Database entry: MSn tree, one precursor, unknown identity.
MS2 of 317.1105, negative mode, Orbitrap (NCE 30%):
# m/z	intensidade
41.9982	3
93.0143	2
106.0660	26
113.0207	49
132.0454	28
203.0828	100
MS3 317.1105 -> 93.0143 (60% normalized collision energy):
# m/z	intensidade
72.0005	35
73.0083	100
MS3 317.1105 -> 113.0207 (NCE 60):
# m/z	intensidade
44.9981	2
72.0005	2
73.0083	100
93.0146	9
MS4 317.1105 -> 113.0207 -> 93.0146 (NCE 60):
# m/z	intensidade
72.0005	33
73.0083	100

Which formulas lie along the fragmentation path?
C17H15F2N2O2- -(C11H13FN2O2)-> C6H2F-
C17H15F2N2O2- -(C11H12N2O2)-> C6H3F2- -(FH)-> C6H2F-
- Precursor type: [M-H]-
- What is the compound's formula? C17H16F2N2O2
- SMILES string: CCNC(=O)c1ccc(C)c(NC(=O)c2cccc(F)c2F)c1
